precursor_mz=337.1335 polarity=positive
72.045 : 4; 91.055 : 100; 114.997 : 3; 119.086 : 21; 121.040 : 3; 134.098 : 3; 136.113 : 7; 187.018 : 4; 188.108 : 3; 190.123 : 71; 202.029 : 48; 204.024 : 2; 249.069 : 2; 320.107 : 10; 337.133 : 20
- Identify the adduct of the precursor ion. [M+H]+
- Formula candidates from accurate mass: C15H20N4O3S (+1.8 ppm), C17H18F2N2O3 (-6.9 ppm), C16H21N2O4P (+6.9 ppm); 66 CHNOPSFCl formulas within 10 ppm
- Deduce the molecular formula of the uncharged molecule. C15H20N4O3S
- Calculated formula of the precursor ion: C15H21N4O3S+
- Can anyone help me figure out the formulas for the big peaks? 320.107 C15H18N3O3S+, 190.123 C12H16NO+, 187.018 C6H7N2O3S+, 136.113 C9H14N+, 121.040 C6H5N2O+, 119.086 C9H11+, 91.055 C7H7+, 72.045 C3H6NO+
- Name: N-(2-phenylpropyl)-3-(4-sulfamoyl-1H-pyrazol-1-yl)propanamide
- Molecular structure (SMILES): c1c(S(N)(=O)=O)cnn1CCC(=O)NCC(C)c1ccccc1
- Instrument: Bruker timsTOF Pro 2
- Energy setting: stepped 20/40/60 eV
- CCS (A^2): 184.4
